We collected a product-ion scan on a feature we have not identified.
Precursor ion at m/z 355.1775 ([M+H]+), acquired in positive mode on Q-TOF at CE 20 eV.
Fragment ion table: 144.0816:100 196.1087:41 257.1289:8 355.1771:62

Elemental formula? C19H22N4O3
2D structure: CCc1nnc(C2CC(O)CN2C(=O)Cn2cc(C)c3ccccc32)o1
Can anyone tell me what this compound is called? 1-[(2R,4R)-2-(5-ethyl-1,3,4-oxadiazol-2-yl)-4-hydroxypyrrolidin-1-yl]-2-(3-methyl-1H-indol-1-yl)ethan-1-one
